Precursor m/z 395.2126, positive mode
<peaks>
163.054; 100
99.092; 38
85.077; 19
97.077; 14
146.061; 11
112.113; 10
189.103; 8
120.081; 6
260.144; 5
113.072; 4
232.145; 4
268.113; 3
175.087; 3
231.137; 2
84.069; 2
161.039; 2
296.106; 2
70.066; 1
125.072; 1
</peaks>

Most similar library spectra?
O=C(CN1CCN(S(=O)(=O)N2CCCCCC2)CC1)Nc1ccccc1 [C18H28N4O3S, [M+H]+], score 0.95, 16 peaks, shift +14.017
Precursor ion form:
[M+H]+
Monoisotopic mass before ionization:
394.2039
Which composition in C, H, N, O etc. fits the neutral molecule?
C19H30N4O3S
What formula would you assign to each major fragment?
189.103 C11H13N2O+; 146.061 C9H8NO+; 99.092 C5H11N2+; 97.077 C5H9N2+; 85.077 C4H9N2+
Elucidated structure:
Cc1cccc(NC(=O)CN2CCN(S(=O)(=O)N3CCCCCC3)CC2)c1
Instrument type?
Bruker timsTOF Pro 2
Which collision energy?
40 eV
Collision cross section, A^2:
203.1
